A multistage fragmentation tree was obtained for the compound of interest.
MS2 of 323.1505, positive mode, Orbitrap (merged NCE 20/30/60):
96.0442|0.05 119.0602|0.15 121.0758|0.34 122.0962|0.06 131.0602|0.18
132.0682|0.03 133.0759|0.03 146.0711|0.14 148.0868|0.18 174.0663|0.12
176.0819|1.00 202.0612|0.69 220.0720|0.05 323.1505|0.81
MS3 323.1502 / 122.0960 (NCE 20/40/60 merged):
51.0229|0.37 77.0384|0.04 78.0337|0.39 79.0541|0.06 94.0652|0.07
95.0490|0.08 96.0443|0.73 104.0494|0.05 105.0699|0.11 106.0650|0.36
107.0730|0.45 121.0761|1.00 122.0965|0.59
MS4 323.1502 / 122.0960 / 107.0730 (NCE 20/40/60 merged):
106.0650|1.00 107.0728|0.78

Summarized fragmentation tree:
C18H19N4O2+, minus C10H7N3O2 gives C8H12N+, minus CH3 gives C7H9N+
Question: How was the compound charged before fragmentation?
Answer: [M+H]+
Question: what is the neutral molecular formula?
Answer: C18H18N4O2
Question: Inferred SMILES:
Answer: Cc1cccc(NC(=O)Nc2c(C)nc3ccccn3c2=O)c1C
